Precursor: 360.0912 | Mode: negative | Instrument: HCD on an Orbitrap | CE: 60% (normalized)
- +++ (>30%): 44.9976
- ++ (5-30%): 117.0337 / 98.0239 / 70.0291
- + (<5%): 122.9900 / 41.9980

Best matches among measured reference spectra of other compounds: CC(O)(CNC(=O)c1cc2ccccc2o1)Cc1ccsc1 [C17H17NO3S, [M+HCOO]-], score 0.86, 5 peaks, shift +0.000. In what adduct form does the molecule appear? [M+HCOO]-. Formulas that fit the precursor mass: C17H17NO3S (+0.3 ppm), C7H13ClF3N9 (-1.4 ppm), C8H18ClN5O6 (-5.0 ppm); 25 CHNOPSFCl formulas within 5 ppm. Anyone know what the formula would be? C17H17NO3S. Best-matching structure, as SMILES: CC(O)(CNC(=O)Cc1ccsc1)c1cc2ccccc2o1.
